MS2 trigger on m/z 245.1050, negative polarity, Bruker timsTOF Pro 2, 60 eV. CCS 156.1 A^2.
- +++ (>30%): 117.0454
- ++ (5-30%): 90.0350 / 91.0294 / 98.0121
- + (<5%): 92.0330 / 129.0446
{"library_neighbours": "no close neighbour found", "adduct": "[M-H]-", "neutral_mass": "246.1117", "formula": "C12H14N4O2", "fragments": "117.0454 C7H5N2-, 98.0121 C3H2N2O2-", "smiles": "CCC(NC(=O)c1cnc2ccccn12)C(N)=O"}
